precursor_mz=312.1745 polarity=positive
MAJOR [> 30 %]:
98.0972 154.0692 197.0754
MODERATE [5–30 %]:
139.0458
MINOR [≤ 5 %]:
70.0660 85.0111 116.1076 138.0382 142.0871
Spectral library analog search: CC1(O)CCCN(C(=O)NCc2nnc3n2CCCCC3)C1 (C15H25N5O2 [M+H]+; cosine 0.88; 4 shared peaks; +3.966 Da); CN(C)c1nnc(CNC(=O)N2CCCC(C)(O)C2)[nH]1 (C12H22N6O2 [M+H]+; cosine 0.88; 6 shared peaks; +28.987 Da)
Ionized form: [M+H]+
Formulas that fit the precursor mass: C15H25N3O2S (+1.5 ppm), C13H27FNO4P (+3.4 ppm), C10H26ClN7S (+4.3 ppm), C17H26ClNO2 (+6.5 ppm), C8H22FN9OS (+6.5 ppm); 24 CHNOPSFCl formulas within 10 ppm
Formula: C15H25N3O2S
Precursor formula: C15H26N3O2S+
Which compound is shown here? 3-hydroxy-3-methyl-N-{2-[2-(propan-2-yl)-1,3-thiazol-4-yl]ethyl}piperidine-1-carboxamide
What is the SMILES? CC(C)c1nc(CCNC(=O)N2CCCC(C)(O)C2)cs1
Which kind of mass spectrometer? Bruker timsTOF Pro 2
CE: 40 eV
CCS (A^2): 173.5
